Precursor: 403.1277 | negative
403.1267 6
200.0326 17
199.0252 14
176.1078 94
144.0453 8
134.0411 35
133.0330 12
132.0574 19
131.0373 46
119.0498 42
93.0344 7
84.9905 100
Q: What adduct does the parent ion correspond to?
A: [M-H]-
Q: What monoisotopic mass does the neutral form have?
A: 404.1348
Q: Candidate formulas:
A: C21H19F3N2O3 (+0.5 ppm), C21H25ClN2O2S (+6.1 ppm), C16H26ClN4O4P (-7.5 ppm); 167 CHNOPSFCl formulas within 10 ppm
Q: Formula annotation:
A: C21H19F3N2O3
Q: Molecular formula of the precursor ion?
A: C21H18F3N2O3-
Q: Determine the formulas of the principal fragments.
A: 176.1078 C11H14NO-; 132.0574 C9H8O-; 131.0373 C8H5NO-; 119.0498 C8H7O-; 84.9905 CF3O-
Q: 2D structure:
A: O=C(c1cc2ccc(OC(F)(F)F)cc2[nH]1)N1CCC(c2ccc(O)cc2)CC1
Q: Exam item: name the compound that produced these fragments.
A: 4-{1-[6-(trifluoromethoxy)-1H-indole-2-carbonyl]piperidin-4-yl}phenol
Q: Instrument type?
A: Bruker timsTOF Pro 2
Q: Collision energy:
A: 60 eV
Q: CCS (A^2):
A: 201.6
